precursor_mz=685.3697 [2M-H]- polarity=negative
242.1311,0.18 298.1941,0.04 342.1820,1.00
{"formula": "C19H25N3O3", "precursor_ion": "C38H49N6O6-", "smiles": "CCc1c(C(=O)N(C)Cc2ccc(C(=O)O)cc2)cnn1C(C)(C)C", "instrument": "Bruker timsTOF Pro 2", "collision_energy": "40 eV", "ccs": "281.3"}
